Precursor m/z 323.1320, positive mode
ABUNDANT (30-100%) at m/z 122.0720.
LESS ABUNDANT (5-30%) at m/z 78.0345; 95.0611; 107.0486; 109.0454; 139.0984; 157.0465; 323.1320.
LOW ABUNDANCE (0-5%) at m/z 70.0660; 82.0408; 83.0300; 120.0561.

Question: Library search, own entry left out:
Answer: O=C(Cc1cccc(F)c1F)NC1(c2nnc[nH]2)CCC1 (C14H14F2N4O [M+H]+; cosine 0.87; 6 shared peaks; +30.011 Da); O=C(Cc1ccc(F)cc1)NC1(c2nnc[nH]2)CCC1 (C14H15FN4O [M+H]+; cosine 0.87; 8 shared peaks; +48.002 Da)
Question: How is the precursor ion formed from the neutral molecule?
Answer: [M+H]+
Question: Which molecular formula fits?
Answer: C15H16F2N4O2
Question: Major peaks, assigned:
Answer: 157.0465 C8H7F2O+; 139.0984 C6H11N4+; 107.0486 C7H7O+
Question: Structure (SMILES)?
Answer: FC(F)Oc1ccccc1CC(=O)NC1(c2nnc[nH]2)CCC1
Question: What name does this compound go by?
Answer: 2-[2-(difluoromethoxy)phenyl]-N-[1-(4H-1,2,4-triazol-3-yl)cyclobutyl]acetamide
Question: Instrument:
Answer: Bruker timsTOF Pro 2
Question: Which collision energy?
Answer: stepped 20/40/60 eV
Question: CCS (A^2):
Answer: 169.1
